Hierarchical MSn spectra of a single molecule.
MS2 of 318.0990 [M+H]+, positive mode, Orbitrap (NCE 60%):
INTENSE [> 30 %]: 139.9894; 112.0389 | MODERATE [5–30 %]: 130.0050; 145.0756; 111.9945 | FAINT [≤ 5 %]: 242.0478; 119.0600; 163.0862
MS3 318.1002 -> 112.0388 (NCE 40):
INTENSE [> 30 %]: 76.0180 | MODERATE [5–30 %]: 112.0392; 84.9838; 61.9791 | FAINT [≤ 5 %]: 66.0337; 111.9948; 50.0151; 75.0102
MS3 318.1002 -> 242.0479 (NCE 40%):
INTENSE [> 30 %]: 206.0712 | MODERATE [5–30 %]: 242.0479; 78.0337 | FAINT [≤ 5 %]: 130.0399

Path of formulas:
C16H17ClN3O2+ -(C3H8O2)-> C13H9ClN3+
1. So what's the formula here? C16H16ClN3O2
2. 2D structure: O=C(Nc1ccccc1N1CCOCC1)c1cccnc1Cl
